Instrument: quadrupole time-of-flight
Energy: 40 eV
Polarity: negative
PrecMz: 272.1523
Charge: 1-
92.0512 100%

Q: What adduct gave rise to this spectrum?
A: [M-H]-
Q: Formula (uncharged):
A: C14H19N5O
Q: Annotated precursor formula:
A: C14H18N5O-
Q: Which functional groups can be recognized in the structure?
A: urea; benzene ring
Q: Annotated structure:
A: CC(C)c1nnc(CNC(=O)Nc2ccccc2)n1C
